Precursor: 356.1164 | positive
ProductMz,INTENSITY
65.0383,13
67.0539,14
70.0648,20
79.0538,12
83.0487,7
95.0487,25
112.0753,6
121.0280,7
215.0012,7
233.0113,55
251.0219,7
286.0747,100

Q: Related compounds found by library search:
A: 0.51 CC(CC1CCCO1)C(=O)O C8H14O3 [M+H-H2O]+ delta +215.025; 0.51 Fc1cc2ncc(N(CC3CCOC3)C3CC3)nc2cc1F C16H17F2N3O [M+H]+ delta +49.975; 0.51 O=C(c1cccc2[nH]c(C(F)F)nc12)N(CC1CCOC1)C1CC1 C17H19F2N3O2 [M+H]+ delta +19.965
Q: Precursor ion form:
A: [M+H]+
Q: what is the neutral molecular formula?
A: C16H21NO6S
Q: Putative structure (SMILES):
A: COc1cc(C(=O)O)ccc1S(=O)(=O)N(CC1CCOC1)C1CC1
Q: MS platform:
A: Orbitrap ID-X
Q: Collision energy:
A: NCE 15/20/60 merged
